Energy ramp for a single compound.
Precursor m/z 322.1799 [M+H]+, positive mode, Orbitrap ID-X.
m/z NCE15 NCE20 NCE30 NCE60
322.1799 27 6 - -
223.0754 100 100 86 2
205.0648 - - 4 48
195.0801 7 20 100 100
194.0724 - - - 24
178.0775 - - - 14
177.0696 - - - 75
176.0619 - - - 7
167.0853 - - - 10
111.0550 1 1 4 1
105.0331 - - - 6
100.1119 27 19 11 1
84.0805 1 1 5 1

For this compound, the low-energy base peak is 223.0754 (C15H11O2+) and the high-energy base peak is 195.0801 (C14H11O+).
Identify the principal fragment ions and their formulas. 223.0754 C15H11O2+; 205.0648 C15H9O+; 195.0801 C14H11O+; 194.0724 C14H10O+; 178.0775 C14H10+; 177.0696 C14H9+; 100.1119 C6H14N+
Neutral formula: C21H23NO2
Suggested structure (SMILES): O=C1c2ccccc2C(O)(Cc2ccccc2)N1C1CCCCC1
